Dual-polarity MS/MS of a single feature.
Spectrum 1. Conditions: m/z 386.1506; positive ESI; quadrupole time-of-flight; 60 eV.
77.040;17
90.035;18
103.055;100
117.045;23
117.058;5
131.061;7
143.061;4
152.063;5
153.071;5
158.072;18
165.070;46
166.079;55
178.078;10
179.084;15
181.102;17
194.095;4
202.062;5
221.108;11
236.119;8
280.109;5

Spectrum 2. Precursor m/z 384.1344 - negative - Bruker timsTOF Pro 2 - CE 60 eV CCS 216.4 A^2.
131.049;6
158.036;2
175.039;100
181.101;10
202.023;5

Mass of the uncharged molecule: 385.1433 from 386.1506 as [M+H]+, 385.1417 from 384.1344 as [M-H]-.
Q: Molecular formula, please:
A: C23H19N3O3
Q: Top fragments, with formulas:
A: from the [M+H]+ precursor, 166.079 C13H10+, 165.070 C13H9+, 117.045 C7H5N2+, 103.055 C8H7+, 90.035 C6H4N+
Q: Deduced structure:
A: CC(C(=O)Nc1cccc(-c2noc(=O)[nH]2)c1)(c1ccccc1)c1ccccc1
